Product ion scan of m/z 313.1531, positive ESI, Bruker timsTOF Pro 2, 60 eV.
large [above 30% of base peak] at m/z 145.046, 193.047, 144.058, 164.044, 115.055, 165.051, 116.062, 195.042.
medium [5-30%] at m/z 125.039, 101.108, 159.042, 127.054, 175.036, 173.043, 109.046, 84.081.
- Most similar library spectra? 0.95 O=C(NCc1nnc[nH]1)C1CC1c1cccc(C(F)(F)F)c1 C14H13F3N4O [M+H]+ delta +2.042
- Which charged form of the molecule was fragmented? [M+H]+
- Formula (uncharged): C16H19F3N2O
- Label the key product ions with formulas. 193.047 C11H7F2O+, 165.051 C10H7F2+, 164.044 C10H6F2+, 144.058 C10H8O+, 115.055 C9H7+
- Index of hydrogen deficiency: 7
- Elucidated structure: CC1CNCCN1C(=O)C1CC1c1ccccc1C(F)(F)F
